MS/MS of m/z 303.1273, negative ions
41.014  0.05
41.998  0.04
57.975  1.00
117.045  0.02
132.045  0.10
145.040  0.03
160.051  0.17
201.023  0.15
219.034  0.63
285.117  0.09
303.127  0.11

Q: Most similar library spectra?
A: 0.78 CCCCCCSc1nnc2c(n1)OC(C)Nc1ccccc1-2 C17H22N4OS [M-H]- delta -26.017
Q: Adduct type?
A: [M]-
Q: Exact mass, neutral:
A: 303.1271
Q: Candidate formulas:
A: C17H18FNO3 (-1.1 ppm), C8H20F2N5O3P (-1.4 ppm), C20H17NO2 (+2.7 ppm), C11H24Cl2FN3O (-4.3 ppm), C14H19F2NO4 (-4.8 ppm); 19 CHNOPSFCl formulas within 5 ppm
Q: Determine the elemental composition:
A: C17H18FNO3
Q: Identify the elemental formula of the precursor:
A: C17H18FNO3-
Q: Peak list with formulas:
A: 285.117 C17H16FNO2-; 219.034 C11H6FNO3-; 201.023 C11H4FNO2-
Q: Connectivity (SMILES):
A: O=C(CC1CCCC1)OCc1cc(-c2ccc(F)cc2)on1
Q: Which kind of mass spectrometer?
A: Orbitrap ID-X
Q: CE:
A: NCE 45%
